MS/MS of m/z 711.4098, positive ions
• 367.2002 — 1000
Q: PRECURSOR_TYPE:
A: [2M+Na]+
Q: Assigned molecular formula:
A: C20H28N2O3
Q: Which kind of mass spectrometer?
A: Bruker timsTOF Pro 2
Q: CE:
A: 60 eV
Q: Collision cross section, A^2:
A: 271.1
